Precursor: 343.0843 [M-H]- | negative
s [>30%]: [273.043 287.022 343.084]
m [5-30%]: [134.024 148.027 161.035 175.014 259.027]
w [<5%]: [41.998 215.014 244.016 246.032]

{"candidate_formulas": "C13H17ClF4N2O2 (+0.3 ppm), C14H21ClF3O2P (-1.2 ppm), C18H17ClN2O3 (-3.5 ppm), C9H10F6N8 (-4.9 ppm); 48 CHNOPSFCl formulas within 5 ppm", "formula": "C18H17ClN2O3", "rdbe": "11", "smiles": "CC1(C)COc2cc(NC(=O)c3cccc(Cl)c3)ccc2NC1=O", "instrument": "Orbitrap ID-X", "collision_energy": "merged NCE 20/30/60"}
